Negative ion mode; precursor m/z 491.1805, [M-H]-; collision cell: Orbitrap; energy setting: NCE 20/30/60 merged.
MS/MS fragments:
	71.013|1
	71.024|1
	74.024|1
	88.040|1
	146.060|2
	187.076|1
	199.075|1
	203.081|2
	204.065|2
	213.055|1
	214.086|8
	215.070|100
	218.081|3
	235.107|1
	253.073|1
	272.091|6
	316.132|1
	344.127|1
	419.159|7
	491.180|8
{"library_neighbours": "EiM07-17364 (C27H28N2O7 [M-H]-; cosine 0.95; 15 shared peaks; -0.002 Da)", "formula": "C27H28N2O7", "fragments": "419.159 C24H23N2O5-, 215.070 C13H11O3-, 214.086 C13H12NO2-", "rdbe": "15", "groups": "carboxylic acid; amide; benzene ring", "name": "EiM07-17368", "smiles": "Cc1cc(OCC(=O)NC(Cc2ccccc2)C(=O)NCCC(=O)O)c2c3c(c(=O)oc2c1)CCC3"}
